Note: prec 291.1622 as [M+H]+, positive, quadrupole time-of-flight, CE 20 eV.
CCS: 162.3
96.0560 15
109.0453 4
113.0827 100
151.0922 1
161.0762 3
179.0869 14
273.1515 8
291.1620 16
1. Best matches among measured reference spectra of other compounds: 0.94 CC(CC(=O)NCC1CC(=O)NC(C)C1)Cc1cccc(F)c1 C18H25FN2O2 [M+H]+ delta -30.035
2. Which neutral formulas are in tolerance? C14H26O4S (-0.9 ppm), C7H21ClF2N8 (+1.2 ppm), C15H19FN4O (+2.2 ppm), C14H24ClFN2O (-4.1 ppm), C12H23FN4OS (-9.4 ppm); 17 CHNOPSFCl formulas within 10 ppm
3. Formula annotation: C15H19FN4O
4. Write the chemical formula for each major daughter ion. 273.1515 C15H18FN4+; 179.0869 C11H12FO+; 113.0827 C4H9N4+; 109.0453 C7H6F+; 96.0560 C4H6N3+
5. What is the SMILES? CC(CC(=O)NCc1n[nH]c(C)n1)Cc1cccc(F)c1
